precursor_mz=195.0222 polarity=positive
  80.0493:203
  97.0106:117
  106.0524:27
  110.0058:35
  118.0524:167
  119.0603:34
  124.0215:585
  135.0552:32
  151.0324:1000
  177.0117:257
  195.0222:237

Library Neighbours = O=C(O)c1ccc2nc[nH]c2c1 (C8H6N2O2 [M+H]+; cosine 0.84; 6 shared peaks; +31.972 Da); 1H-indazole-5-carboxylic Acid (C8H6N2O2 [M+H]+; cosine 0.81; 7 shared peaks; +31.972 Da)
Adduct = [M+H]+
Candidate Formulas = C8H6N2O2S (-0.4 ppm), C7H8ClFO3 (+1.7 ppm), C6H8FO4P (+2.6 ppm); 4 CHNOPSFCl formulas within 5 ppm
Formula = C8H6N2O2S
Fragments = 177.0117 C8H5N2OS+; 151.0324 C7H7N2S+
Neutral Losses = H2O (water) to 177.0117, CO2 (carbon dioxide) to 151.0324
Groups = carboxylic acid, thiophene, pyrazole
Smiles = [nH]1nccc1-c1ccc(C(=O)O)s1
Instrument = Orbitrap ID-X
Collision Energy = NCE 30
